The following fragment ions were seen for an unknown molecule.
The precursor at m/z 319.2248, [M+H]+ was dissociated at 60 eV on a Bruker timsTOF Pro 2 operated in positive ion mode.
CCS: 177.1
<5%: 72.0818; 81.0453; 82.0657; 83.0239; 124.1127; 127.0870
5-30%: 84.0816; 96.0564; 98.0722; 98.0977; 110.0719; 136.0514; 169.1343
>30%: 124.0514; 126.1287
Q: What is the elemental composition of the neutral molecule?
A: C16H26N6O
Q: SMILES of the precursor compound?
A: CCCN1CCC(NC(=O)Nc2cc(C)n(CCC#N)n2)CC1
